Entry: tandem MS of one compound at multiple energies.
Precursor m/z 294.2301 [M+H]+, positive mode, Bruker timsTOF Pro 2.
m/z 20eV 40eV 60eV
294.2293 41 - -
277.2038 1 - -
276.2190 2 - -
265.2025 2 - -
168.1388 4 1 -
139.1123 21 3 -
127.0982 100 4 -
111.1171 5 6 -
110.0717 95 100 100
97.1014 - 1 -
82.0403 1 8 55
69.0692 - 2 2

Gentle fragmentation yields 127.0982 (C5H11N4+) as the main ion, while stronger fragmentation makes 110.0717 (C5H8N3+) the main ion.
formula: C15H27N5O
smiles: CCn1ncc(CNC(=O)C(CN)C2CCCCCC2)n1
